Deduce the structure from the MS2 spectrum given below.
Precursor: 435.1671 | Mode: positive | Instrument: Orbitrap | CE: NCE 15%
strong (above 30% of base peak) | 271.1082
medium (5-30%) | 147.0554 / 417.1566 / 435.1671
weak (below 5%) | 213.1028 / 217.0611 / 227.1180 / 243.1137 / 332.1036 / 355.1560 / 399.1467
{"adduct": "[M+H]+", "formula": "C23H22N4O5", "smiles": "CC1(C)NC2N(C1=O)c1ccccc1C2(O)CC(C(=O)O)n1cnc2ccccc2c1=O", "name": "Tryptoquivaline Q"}
